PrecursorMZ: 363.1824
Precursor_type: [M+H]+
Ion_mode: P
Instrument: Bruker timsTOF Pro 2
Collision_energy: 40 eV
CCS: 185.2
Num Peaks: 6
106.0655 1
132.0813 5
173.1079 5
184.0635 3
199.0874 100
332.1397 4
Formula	C21H22N4O2
Smiles	c1(CC)c(C(=O)Nc2ccc(CC(=O)NC)cc2)cnn1-c1ccccc1
